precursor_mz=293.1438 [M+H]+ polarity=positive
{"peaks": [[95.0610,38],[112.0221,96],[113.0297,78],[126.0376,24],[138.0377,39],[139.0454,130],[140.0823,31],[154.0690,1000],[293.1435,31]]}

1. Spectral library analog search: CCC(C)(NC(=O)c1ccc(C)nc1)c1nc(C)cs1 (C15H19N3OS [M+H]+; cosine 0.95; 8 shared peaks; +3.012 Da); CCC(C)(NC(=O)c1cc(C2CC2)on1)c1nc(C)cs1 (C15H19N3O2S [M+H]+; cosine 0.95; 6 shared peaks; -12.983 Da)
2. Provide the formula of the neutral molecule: C14H20N4OS
3. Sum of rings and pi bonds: 7
4. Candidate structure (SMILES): CCC(C)(NC(=O)C(C)n1cccn1)c1nc(C)cs1
5. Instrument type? Bruker timsTOF Pro 2
6. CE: 20/40/60 eV combined
7. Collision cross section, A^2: 163.3
